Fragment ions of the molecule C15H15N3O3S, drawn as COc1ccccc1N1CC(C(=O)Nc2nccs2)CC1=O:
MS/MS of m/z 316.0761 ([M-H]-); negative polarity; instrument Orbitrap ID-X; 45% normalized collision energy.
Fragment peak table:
s [above 30% of base peak]: 181.007 [C7H5N2O2S-]; 99.002 [C3H3N2S-]
m [5-30%]: 204.066 [C11H10NO3-]; 258.088; 153.012 [C6H5N2OS-]; 41.998 [CNO-]; 176.071 [C10H10NO2-]; 83.991 [C3H2NS-]; 123.019 [C5H3N2O2-]
w [below 5%]: 71.991; 144.045; 65.014; 148.027; 97.994 [C3H2N2S-]; 179.999 [C7H4N2O2S-]; 161.047 [C9H7NO2-]
